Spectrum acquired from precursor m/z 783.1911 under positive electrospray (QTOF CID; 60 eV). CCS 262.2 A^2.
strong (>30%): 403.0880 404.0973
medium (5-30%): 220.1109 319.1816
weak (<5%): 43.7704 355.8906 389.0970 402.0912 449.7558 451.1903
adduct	[2M+Na]+
formula	C18H18F2N2O3S
smiles	O=C(Nc1ccc(F)c(F)c1)C1CCN(S(=O)(=O)c2ccccc2)CC1
